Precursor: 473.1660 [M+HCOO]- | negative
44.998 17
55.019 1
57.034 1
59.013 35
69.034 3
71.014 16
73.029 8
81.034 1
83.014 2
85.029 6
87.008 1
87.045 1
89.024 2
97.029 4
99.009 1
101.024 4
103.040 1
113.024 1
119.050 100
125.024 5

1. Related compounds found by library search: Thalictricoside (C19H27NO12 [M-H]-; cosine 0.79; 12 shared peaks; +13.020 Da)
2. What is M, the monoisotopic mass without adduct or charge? 428.1682
3. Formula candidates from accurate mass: C21H27ClF2N2O3 (-0.1 ppm), C20H28O10 (-1.1 ppm), C13H28N6O8S (-2.7 ppm); 86 CHNOPSFCl formulas within 5 ppm
4. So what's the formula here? C20H28O10
5. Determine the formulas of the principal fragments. 125.024 C6H5O3-; 119.050 C8H7O-; 101.024 C4H5O3-; 85.029 C4H5O2-; 73.029 C3H5O2-; 71.014 C3H3O2-; 59.013 C2H3O2-; 44.998 CHO2-
6. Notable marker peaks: 59.013 = acetate or sugar cross-ring ion
7. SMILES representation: C=Cc1ccc(OC2OC(COC3OC(C)C(O)C(O)C3O)C(O)C(O)C2O)cc1
8. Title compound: beta-D-Glucopyranoside, 4-ethenylphenyl 6-O-(6-deoxy-alpha-L-mannopyranosyl)-
9. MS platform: Orbitrap ID-X
10. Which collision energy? NCE 60
